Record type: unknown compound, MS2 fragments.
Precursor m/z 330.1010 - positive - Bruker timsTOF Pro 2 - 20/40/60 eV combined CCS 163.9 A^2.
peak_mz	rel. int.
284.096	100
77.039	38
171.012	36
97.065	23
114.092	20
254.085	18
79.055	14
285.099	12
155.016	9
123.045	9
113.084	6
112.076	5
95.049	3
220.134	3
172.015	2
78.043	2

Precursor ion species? [M+H]+
Which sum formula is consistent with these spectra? C14H19NO6S
Connectivity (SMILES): COc1ccccc1S(=O)(=O)NC(C(=O)O)C1CCOCC1
